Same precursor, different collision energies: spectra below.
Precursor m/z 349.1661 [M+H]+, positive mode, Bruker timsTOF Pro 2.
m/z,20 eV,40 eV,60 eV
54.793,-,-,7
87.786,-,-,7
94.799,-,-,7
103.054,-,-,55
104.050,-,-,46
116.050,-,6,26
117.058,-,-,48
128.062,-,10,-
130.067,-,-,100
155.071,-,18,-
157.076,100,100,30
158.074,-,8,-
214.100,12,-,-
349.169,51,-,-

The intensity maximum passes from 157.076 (C10H9N2+) at low energy to 130.067 (C9H8N+) at high energy.
What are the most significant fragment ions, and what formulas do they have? 214.100 C12H12N3O+; 157.076 C10H9N2+; 130.067 C9H8N+; 117.058 C8H7N+; 116.050 C8H6N+; 104.050 C7H6N+; 103.054 C8H7+
Which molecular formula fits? C20H20N4O2
Enter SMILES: CNC(=O)C1CN(Cc2ccn(-c3ccccc3)n2)c2ccccc2O1
Molecule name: N-methyl-4-[(1-phenyl-1H-pyrazol-3-yl)methyl]-3,4-dihydro-2H-1,4-benzoxazine-2-carboxamide
